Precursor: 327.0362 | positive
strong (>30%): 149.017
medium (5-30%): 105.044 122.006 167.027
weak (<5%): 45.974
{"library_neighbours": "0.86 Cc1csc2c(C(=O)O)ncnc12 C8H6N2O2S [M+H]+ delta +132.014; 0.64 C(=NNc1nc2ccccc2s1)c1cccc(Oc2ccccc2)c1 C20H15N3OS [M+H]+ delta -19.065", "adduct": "[M+H]+", "neutral_mass": "326.0296", "formula": "C15H10N4OS2", "smiles": "O=c1nc(SCc2cccc3nsnc23)[nH]c2ccccc12", "instrument": "Orbitrap ID-X", "collision_energy": "NCE 60"}
